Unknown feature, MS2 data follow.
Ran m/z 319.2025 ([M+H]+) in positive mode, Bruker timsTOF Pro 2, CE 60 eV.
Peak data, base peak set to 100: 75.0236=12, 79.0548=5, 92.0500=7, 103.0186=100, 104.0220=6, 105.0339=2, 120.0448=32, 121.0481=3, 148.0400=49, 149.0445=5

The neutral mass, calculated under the [M+H]+ assumption, is 319.2025 - 1.0073 = 318.1952 Da.
10 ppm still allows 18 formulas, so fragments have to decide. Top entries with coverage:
C18H26N2O3 +2.8 ppm, 96%
C13H27ClN6O +5.5 ppm, 24%
C23H26O -9.9 ppm, 54%
C23H26O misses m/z 148.0400; C18H26N2O3 gets it as C8H6NO2+.
Scoring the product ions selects C18H26N2O3 (mass error +2.8 ppm, RDBE 7).
Identify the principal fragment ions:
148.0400 C8H6NO2+, loss of C10H21NO
120.0448 C7H6NO+, loss of C11H21NO2
103.0186 C7H3O+, loss of C11H24N2O2
92.0500 C6H6N+, loss of C12H21NO3
79.0548 C6H7+, loss of C12H20N2O3
75.0236 C6H3+, loss of C12H24N2O3
Suggested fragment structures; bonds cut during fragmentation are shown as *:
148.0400 *C(=O)c1ccc(C(N)=O)cc1
120.0448 *c1ccc(C(N)=O)cc1
79.0548 *c1ccc(*)cc1
75.0236 *c1ccc(*)cc1
The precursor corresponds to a C18H26N2O3 species with structure CC(C)(C)C1OCCCC1CNC(=O)c1ccc(C(N)=O)cc1.
Alternative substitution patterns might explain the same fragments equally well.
